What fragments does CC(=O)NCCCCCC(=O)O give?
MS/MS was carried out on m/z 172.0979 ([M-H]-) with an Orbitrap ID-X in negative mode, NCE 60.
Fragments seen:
41.0028,14(C2HO-) 41.9980,100(CNO-) 52.0187,17(C3H2N-) 58.0293,62(C2H4NO-) 59.0134,7(C2H3O2-)
80.0499,35(C5H6N-) 82.0656,55(C5H8N-)
